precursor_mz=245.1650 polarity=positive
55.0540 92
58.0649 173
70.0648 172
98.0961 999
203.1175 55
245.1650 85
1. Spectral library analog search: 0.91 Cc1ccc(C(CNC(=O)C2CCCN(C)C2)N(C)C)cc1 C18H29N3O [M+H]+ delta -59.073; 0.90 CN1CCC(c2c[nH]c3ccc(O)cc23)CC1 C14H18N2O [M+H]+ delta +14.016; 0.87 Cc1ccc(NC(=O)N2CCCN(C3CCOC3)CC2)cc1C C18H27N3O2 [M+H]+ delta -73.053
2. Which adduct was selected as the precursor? [M+H]+
3. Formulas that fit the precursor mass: C15H20N2O (+0.7 ppm), C12H21FN2O2 (-4.0 ppm)
4. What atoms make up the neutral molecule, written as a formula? C15H20N2O
5. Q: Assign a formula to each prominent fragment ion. 203.1175 C12H15N2O+; 98.0961 C6H12N+; 70.0648 C4H8N+; 58.0649 C3H8N+; 55.0540 C4H7+
6. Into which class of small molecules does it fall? Alkaloids and derivatives > Lupin alkaloids
7. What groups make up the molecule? tertiary amine; pyridine; piperidine
8. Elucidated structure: C=CCCN1CC2CC(C1)c1cccc(=O)n1C2
9. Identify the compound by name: Rhombifoline
10. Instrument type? Orbitrap ID-X
11. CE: NCE 45
